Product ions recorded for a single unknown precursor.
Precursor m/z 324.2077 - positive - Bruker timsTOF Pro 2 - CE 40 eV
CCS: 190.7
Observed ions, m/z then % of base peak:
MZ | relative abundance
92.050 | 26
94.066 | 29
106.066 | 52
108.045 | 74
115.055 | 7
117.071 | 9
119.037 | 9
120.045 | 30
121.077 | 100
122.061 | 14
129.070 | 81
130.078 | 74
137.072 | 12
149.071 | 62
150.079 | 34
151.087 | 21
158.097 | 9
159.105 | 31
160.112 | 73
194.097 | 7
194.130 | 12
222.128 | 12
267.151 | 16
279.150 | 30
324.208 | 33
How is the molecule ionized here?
[M+H]+
What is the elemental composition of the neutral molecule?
C20H25N3O
Give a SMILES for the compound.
CN(C)Cc1ccc(C(=O)N(C)C2CCc3ccccc3C2)cn1
